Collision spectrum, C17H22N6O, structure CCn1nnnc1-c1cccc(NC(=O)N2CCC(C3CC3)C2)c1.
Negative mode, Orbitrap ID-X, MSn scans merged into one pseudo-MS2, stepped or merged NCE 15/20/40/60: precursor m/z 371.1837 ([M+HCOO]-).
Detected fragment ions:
325.1782 1000 (C17H21N6O-); 158.0358 903; 41.9984 224 (CNO-); 254.1297 145; 143.0250 144; 131.0488 130; 267.1249 130; 115.0302 129 (C7H3N2-); 44.9978 83; 65.0144 51 (C3HN2-); 157.0281 39; 159.0562 38 (C9H7N2O-)
